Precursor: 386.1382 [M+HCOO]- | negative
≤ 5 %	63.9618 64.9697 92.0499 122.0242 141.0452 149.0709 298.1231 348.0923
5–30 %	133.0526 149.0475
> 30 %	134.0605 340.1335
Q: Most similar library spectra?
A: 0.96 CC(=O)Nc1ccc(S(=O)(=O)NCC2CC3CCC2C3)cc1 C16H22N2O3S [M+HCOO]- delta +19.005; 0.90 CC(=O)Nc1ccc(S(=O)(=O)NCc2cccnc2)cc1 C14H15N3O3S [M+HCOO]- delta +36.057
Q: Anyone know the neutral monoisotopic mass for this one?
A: 341.1409
Q: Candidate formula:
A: C15H23N3O4S
Q: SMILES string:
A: CC(=O)Nc1ccc(S(=O)(=O)NCCCN2CCOCC2)cc1
Q: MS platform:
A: Orbitrap ID-X
Q: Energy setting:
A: NCE 15/20/60 merged
